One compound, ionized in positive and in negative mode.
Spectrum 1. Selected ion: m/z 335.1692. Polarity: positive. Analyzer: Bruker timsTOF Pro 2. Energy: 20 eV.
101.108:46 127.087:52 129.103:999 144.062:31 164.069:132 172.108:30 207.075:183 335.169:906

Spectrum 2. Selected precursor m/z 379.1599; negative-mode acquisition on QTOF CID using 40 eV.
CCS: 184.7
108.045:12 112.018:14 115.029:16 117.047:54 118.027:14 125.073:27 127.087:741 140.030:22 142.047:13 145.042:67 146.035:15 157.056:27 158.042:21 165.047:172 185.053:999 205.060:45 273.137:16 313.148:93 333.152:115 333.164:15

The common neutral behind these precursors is 334.1619 from 335.1692 as [M+H]+, 334.1617 from 379.1599 as [M+HCOO]-.
1. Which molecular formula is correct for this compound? C14H21F3N4O2
2. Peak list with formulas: from the [M+H]+ precursor, 207.075 C8H10F3N2O+; 164.069 C7H9F3N+; 129.103 C6H13N2O+; 127.087 C6H11N2O+; 101.108 C5H13N2+
3. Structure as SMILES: CCN1CCN(C(=O)NCC23CNCC2(C(F)(F)F)C3)CC1=O
